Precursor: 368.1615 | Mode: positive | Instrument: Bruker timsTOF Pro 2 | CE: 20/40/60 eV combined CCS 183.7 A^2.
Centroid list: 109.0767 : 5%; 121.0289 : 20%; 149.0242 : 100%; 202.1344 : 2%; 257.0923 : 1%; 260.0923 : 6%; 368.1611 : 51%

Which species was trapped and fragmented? [M+H]+
From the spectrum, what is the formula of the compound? C20H21N3O4
Putative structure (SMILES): Cc1ccnc(NC(=O)C2CCN(C(=O)c3ccc4c(c3)OCO4)CC2)c1
